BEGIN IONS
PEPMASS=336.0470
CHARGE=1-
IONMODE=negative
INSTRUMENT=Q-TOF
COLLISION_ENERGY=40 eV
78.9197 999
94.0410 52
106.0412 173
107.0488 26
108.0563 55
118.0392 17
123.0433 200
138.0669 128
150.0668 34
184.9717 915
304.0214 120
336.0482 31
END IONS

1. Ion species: [M-H]-
2. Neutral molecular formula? C13H16BrN5O
3. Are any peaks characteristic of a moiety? 78.9197 = bromide
4. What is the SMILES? COC1CC(c2ncn[nH]2)N(c2ccc(Br)c(C)n2)C1
